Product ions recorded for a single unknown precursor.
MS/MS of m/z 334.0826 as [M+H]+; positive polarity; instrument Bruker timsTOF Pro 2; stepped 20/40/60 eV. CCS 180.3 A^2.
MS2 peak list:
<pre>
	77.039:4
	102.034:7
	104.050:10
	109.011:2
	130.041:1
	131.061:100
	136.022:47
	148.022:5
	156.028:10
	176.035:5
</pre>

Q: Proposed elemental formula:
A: C16H13F2N3OS
Q: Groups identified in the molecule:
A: amide; aniline nitrogen; nitrile; thioether; benzene ring
Q: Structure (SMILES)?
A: c1(NCC(=O)Nc2ccccc2SC(F)F)cccc(C#N)c1
